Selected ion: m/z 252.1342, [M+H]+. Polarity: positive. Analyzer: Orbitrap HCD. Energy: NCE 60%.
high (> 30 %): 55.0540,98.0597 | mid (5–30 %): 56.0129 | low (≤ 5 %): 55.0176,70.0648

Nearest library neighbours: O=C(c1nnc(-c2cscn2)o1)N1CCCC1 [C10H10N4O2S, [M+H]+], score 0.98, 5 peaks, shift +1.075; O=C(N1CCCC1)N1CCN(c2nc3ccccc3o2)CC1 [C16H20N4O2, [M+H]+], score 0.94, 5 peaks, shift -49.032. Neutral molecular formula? C12H17N3O3. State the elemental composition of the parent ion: C12H18N3O3+. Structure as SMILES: O=C(c1nnc(C2CCOCC2)o1)N1CCCC1.
